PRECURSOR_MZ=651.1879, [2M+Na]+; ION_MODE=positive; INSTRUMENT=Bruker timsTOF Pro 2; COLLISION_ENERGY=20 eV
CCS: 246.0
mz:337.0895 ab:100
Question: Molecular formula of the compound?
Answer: C13H13F3N4O2
Question: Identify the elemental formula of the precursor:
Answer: C26H26F6N8NaO4+
